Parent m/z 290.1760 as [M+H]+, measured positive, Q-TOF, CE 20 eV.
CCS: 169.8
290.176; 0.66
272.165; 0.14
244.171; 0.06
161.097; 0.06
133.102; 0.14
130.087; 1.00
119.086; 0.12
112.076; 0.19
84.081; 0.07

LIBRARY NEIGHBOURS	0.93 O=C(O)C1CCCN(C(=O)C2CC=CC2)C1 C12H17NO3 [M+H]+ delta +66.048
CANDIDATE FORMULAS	C10H23N7OS (+0.8 ppm), C17H23NO3 (+3.2 ppm), C12H23F4NO2 (+7.7 ppm), C14H27NO3S (-8.4 ppm), C10H20FN7O2 (+8.6 ppm); 12 CHNOPSFCl formulas within 10 ppm
FORMULA	C17H23NO3
FRAGMENTS	272.165 C17H22NO2+, 133.102 C10H13+, 130.087 C6H12NO2+, 119.086 C9H11+, 112.076 C6H10NO+
GROUPS	carboxylic acid; amide; benzene ring; piperidine
NAME	1-[3-(3,5-dimethylphenyl)propanoyl]piperidine-3-carboxylic acid
SMILES	Cc1cc(C)cc(CCC(=O)N2CCCC(C(=O)O)C2)c1
